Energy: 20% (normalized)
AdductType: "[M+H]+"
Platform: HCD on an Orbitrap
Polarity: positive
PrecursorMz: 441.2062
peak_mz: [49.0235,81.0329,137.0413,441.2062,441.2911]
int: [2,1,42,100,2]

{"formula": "C22H28N6O2S", "smiles": "CSc1ccc(CNC(=O)Cn2nc3c(N4CC(C)CC(C)C4)nccn3c2=O)cc1"}
